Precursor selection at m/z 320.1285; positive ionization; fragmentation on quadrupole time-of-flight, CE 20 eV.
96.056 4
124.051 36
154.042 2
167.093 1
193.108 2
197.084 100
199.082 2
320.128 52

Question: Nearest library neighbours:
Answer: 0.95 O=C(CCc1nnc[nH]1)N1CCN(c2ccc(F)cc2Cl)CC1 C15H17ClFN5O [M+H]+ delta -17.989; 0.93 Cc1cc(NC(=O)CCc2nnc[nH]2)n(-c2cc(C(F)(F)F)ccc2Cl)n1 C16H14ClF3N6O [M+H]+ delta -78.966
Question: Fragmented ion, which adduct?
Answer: [M+H]+
Question: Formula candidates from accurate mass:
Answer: C13H17N7OS (-1.0 ppm), C14H23Cl2N3O (-1.9 ppm), C7H20Cl2FN9 (+3.0 ppm), C15H18ClN5O (+3.9 ppm), C8H23FN5O3PS (-9.7 ppm); 47 CHNOPSFCl formulas within 10 ppm
Question: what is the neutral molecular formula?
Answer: C15H18ClN5O
Question: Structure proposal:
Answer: N1(C(=O)CCc2nnc[nH]2)CCN(c2ccccc2Cl)CC1
